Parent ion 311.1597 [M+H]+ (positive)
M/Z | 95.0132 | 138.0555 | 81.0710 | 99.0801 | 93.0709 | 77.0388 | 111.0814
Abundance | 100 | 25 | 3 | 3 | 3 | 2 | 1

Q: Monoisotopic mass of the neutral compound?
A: 310.1529
Q: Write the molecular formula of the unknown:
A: C15H22N2O5
Q: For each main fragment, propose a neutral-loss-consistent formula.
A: 138.0555 C7H8NO2+, 95.0132 C5H3O2+
Q: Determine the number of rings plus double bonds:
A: 6
Q: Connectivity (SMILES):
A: CC(C)CC(CNC(=O)C(C)NC(=O)c1ccco1)C(=O)O
Q: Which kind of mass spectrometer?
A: Bruker timsTOF Pro 2
Q: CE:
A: 40 eV
Q: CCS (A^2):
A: 175.4
